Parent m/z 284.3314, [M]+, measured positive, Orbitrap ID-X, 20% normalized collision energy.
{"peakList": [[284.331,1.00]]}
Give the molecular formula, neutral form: C19H42N+.
